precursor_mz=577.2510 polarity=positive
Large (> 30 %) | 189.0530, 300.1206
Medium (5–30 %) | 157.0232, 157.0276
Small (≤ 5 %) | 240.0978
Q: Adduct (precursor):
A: [2M+Na]+
Q: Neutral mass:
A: 277.1314
Q: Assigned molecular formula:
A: C15H19NO4
Q: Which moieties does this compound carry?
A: carboxylic acid; amide; methoxy; benzene ring; piperidine
Q: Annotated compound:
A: 1-(2-methoxy-2-phenylacetyl)piperidine-2-carboxylic acid
Q: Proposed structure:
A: COC(C(=O)N1CCCCC1C(=O)O)c1ccccc1
Q: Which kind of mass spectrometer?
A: Bruker timsTOF Pro 2
Q: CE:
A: 40 eV
Q: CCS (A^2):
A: 237.1
